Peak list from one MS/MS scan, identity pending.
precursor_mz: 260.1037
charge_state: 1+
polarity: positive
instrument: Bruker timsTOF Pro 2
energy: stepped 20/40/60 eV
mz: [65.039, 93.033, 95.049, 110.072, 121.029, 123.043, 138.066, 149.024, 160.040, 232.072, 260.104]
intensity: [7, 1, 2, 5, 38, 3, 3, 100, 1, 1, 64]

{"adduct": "[M+H]+", "formula": "C13H13N3O3", "smiles": "CCn1cc(NC(=O)c2ccc3c(c2)OCO3)cn1"}
